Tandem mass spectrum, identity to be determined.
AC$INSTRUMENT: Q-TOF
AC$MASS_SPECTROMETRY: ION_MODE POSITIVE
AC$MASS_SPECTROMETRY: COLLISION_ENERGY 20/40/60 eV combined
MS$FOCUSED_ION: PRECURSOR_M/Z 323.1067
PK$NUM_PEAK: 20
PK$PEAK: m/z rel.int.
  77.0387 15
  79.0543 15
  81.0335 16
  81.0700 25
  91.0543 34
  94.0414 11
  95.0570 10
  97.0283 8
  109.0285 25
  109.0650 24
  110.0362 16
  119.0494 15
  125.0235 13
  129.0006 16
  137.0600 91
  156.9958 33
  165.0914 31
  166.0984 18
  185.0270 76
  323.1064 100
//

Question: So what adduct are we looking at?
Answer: [M+H]+
Question: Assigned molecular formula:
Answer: C15H18N2O4S
Question: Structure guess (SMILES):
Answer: CCOc1ccc(OCC)c(S(=O)(=O)Nc2ccccn2)c1
